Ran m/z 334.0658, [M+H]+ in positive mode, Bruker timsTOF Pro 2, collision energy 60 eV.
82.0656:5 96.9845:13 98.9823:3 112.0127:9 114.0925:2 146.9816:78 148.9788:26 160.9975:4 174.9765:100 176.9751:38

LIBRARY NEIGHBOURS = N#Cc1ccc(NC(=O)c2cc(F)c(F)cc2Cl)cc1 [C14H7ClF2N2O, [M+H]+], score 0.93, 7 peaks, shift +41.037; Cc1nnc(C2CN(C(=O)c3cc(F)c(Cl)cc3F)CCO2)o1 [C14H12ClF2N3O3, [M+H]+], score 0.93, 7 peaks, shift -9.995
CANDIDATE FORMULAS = C23H8FNO (-1.4 ppm), C14H14ClF2NO4 (+1.7 ppm), C9H15Cl2F2N5O2 (+4.3 ppm), C16H13FNO4P (+5.7 ppm), C7H11ClF3N7O3 (+6.4 ppm); 87 CHNOPSFCl formulas within 10 ppm
FORMULA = C14H14ClF2NO4
FRAGMENTS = 174.9765 C7H2ClF2O+; 146.9816 C6H2ClF2+; 112.0127 C6H2F2+
SMILES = COCC1(C(=O)O)CCCN1C(=O)c1ccc(F)c(Cl)c1F
